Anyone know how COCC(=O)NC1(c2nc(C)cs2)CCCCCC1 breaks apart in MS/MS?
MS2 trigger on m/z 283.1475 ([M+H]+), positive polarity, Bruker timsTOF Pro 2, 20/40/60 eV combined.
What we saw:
- >30%: 194.1006
- 5-30%: 100.0219, 112.0219, 113.0297, 126.0376, 196.0973
- <5%: 81.0700, 152.0534
CCS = 163.3
